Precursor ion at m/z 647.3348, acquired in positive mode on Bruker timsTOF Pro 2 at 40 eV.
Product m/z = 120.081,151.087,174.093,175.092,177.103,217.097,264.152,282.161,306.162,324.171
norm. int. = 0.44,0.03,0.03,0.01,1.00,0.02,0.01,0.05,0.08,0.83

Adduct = [2M+H]+
Neutral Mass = 323.1634
Formula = C19H21N3O2
Precursor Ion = C38H43N6O4+
Fragments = 324.171 C19H22N3O2+, 177.103 C10H13N2O+, 120.081 C8H10N+
Groups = amide; lactam; aniline nitrogen; benzene ring
Smiles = CC(=O)Nc1cccc(NC2CCN(c3ccc(C)cc3)C2=O)c1
